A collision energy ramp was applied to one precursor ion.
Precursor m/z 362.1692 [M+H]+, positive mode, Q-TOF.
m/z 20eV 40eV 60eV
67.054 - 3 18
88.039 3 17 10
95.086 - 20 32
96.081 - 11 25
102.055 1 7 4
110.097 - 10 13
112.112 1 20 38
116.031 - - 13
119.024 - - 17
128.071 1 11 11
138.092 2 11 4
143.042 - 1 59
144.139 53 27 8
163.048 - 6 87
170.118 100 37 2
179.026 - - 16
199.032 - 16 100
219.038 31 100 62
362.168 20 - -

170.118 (C9H16NO2+) dominates at low energy and 199.032 (C8H5F2N2O2+) at high energy.
Question: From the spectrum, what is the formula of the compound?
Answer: C16H22F3N3O3
Question: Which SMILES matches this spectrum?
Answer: COCC1(C)CCN(C(=O)Nc2cccn(CC(F)(F)F)c2=O)CC1
